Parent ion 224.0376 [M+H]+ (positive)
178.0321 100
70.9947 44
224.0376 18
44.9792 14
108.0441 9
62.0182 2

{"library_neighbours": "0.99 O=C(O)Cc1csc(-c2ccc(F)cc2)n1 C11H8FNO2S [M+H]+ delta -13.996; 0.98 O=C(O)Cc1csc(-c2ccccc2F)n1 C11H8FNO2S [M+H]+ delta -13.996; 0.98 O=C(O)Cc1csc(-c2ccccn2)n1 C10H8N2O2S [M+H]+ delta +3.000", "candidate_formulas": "C10H9NO3S (0.0 ppm), C8H11F2NS2 (+1.0 ppm), C10H7ClFN3 (-4.2 ppm); 6 CHNOPSFCl formulas within 5 ppm", "formula": "C10H9NO3S", "fragments": "178.0321 C9H8NOS+", "smiles": "Cc1ccc(-c2nc(CC(=O)O)cs2)o1", "instrument": "Orbitrap ID-X", "collision_energy": "NCE 20/30/60 merged"}
